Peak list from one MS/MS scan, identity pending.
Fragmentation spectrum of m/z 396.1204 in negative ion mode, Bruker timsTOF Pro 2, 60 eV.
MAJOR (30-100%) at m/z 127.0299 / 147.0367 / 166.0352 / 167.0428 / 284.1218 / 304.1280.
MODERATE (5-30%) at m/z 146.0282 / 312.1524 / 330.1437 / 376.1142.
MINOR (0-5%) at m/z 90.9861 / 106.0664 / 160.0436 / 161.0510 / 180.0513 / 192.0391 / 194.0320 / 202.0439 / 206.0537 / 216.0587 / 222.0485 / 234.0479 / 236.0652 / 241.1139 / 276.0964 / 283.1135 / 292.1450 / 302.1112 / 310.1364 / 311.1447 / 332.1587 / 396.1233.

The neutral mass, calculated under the [M-H]- assumption, is 396.1204 + 1.0073 = 397.1277 Da.
At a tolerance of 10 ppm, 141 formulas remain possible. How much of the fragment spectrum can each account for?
C19H25FNO3PS 0.0 ppm, 99%
C13H19N9O4S -1.0 ppm, 98%
C18H21F2N3O3S +1.3 ppm, 100%
With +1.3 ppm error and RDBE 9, C18H21F2N3O3S fits the fragments better than the alternatives.
Annotated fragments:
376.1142 C18H19FN3O3S-, loss of hydrogen fluoride (FH)
330.1437 C18H18F2N3O-, loss of H2O2S
310.1364 C18H17FN3O-, loss of FH3O2S
236.0652 C11H8F2N3O-, loss of C7H12O2S
234.0479 C11H6F2N3O-, loss of C7H14O2S
167.0428 C8H5F2N2-, loss of C10H15NO3S
147.0367 C8H4FN2-, loss of C10H16FNO3S
146.0282 C5H8NO2S-, loss of C13H12F2N2O
127.0299 C8H3N2-, loss of C10H17F2NO3S
Which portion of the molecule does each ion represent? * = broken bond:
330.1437 *CCN(CC1(*)CCCCC1)C(=O)c1ccc2[nH]c(C(F)F)nc2c1
167.0428 *c1ccc2[nH]c(C(F)F)nc2c1
The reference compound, O=C(c1ccc2[nH]c(C(F)F)nc2c1)N1CCS(=O)(=O)C2(CCCCC2)C1, has the formula C18H21F2N3O3S.
